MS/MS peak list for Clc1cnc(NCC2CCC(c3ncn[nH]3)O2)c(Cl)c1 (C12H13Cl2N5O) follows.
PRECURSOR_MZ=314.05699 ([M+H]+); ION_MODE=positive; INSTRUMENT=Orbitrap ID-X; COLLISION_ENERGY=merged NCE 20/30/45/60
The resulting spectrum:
43.02909, 5 | 70.03987, 7 | 80.04937, 5
96.05558, 8 | 98.03482, 28 | 108.05558, 26
124.08692, 9 | 134.07128, 34 | 152.08183, 17
162.98250, 7 | 163.96656, 7 | 165.02159, 12
174.98257, 20 | 200.99816, 26 | 245.02445, 15
314.05718, 100
